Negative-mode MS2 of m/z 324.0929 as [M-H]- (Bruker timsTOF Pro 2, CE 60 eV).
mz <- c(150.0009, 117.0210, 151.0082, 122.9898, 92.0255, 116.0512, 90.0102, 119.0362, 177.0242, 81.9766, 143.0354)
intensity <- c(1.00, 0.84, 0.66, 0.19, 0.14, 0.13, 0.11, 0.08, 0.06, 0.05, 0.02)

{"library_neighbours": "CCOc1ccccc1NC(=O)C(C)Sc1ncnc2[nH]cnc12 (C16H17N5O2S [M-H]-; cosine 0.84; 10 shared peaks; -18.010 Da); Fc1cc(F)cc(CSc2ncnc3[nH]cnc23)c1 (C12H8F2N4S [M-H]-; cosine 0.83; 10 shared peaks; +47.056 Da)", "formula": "C16H15N5OS", "smiles": "CC(Sc1ncnc2[nH]cnc12)C(=O)N1CCc2ccccc21"}
